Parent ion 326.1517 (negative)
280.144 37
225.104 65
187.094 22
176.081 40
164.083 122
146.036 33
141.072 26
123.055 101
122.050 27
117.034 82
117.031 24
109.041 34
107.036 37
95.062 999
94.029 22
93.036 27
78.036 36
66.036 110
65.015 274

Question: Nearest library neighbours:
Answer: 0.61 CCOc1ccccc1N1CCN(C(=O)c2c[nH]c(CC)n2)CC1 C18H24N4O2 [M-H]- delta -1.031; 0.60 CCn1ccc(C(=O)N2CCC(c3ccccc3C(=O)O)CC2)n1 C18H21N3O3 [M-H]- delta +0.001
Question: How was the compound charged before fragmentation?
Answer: [M-H]-
Question: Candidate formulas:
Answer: C18H21N3O3 (+2.1 ppm), C18H24ClF2N (+7.5 ppm), C15H25N3O3S (-8.2 ppm), C12H26ClN3O5 (+8.8 ppm), C16H20F3N3O (+9.6 ppm); 36 CHNOPSFCl formulas within 10 ppm
Question: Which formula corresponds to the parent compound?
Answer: C18H21N3O3
Question: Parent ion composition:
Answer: C18H20N3O3-
Question: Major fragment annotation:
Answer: 164.083 C8H10N3O-, 95.062 C5H7N2-, 65.015 C3HN2-
Question: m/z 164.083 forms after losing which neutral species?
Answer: C10H10O2
Question: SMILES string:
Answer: CCc1cc(C(=O)N2CCC(c3ccccc3C(=O)O)CC2)n[nH]1
Question: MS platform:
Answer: Bruker timsTOF Pro 2
Question: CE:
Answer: 60 eV
Question: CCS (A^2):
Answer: 180.4
